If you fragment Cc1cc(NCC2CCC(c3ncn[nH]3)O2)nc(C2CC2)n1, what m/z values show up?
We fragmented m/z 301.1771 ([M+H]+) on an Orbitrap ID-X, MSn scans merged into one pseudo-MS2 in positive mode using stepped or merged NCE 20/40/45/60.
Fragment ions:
strong (>30%): 134.0711 [C7H8N3+] 150.1025 [C8H12N3+] 152.0817 [C7H10N3O+] 188.1182 [C11H14N3+] 232.1445 [C13H18N3O+] 301.1772 [C15H21N6O+]
medium (5-30%): 42.0338 [C2H4N+] 65.0385 [C5H5+] 68.0494 [C4H6N+] 80.0494 [C5H6N+] 83.0603 108.0556 [C5H6N3+] 133.0759 [C8H9N2+] 151.0865 172.0869 [C10H10N3+] 174.1026 [C10H12N3+]
